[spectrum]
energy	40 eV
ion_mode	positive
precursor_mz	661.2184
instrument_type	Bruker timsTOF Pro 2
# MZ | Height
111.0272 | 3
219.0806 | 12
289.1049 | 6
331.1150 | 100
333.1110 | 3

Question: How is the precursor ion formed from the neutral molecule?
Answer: [2M+H]+
Question: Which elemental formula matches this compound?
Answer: C14H22N2O3S2
Question: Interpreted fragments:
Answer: 111.0272 C6H7S+
Question: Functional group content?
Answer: amide; sulfonamide; piperidine; thiophene
Question: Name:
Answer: N-[(1-acetylpiperidin-4-yl)methyl]-4,5-dimethylthiophene-2-sulfonamide
Question: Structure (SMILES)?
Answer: C1CC(CNS(=O)(=O)c2cc(C)c(C)s2)CCN1C(C)=O
